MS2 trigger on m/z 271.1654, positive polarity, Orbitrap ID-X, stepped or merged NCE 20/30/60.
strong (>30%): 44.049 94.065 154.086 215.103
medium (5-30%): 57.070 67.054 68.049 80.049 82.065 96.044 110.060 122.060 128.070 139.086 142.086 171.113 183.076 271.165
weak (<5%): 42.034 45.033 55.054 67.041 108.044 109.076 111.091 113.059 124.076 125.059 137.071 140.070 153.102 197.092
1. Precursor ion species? [M+H]+
2. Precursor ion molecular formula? C13H23N2O4+
3. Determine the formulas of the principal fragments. 215.103 C9H15N2O4+, 154.086 C8H12NO2+, 94.065 C6H8N+
4. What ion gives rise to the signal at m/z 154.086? C8H12NO2+
5. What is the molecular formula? C13H22N2O4
6. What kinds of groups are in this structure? ester; methoxy; secondary amine; carbamate; pyrrolidine
7. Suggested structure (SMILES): O=C(OC)C1CNCC12CN(C(=O)OC(C)(C)C)C2
